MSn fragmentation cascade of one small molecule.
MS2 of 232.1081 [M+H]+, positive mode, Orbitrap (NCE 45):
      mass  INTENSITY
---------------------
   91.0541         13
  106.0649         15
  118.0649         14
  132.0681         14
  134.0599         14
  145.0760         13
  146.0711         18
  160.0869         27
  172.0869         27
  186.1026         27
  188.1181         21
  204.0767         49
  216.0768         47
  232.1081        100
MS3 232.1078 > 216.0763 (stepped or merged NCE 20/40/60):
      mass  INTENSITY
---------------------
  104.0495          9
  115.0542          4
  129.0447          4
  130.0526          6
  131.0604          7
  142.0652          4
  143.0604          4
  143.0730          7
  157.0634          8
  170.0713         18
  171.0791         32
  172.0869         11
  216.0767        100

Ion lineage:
C12H14N3O2+ -(CH4)-> C11H10N3O2+
Q: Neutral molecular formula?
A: C12H13N3O2
Q: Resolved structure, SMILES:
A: Cc1nn(C)c2nc(C3CC3)cc(C(=O)O)c12
